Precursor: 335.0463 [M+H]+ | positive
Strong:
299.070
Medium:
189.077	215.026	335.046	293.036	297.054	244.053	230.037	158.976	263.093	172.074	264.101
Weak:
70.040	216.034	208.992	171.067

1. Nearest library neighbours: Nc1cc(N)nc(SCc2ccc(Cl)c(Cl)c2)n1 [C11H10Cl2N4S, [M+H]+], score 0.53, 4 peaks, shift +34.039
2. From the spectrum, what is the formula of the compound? C15H12Cl2N4O
3. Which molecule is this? 9-(2,4-dichlorophenyl)-5,6,7,9-tetrahydro[1,2,4]triazolo[5,1-b]quinazolin-8(4H)-one
4. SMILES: O=C1CCCC2=C1C(c1ccc(Cl)cc1Cl)n1ncnc1N2
5. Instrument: Orbitrap ID-X
6. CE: NCE 45
